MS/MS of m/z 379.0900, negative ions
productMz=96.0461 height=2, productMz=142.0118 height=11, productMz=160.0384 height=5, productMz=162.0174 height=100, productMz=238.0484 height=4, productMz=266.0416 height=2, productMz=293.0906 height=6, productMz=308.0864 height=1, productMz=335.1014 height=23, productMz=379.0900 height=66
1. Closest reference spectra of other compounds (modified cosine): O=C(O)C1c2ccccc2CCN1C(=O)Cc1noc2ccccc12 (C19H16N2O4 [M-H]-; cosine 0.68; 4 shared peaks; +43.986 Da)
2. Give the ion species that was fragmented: [M-H]-
3. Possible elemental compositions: C13H24ClF3N2OS2 (+0.5 ppm), C11H12F4N8O3 (+1.1 ppm), C18H15F3N2O4 (-2.9 ppm), C19H14ClFN6 (+5.3 ppm); 164 CHNOPSFCl formulas within 10 ppm
4. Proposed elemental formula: C18H15F3N2O4
5. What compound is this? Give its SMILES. O=C(O)C1CCCN1C(=O)c1ccc(Oc2ccc(C(F)(F)F)cn2)cc1
6. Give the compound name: 1-(4-{[5-(trifluoromethyl)pyridin-2-yl]oxy}benzoyl)pyrrolidine-2-carboxylic acid
7. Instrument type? Bruker timsTOF Pro 2
8. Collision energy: 20/40/60 eV combined
9. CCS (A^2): 189.9
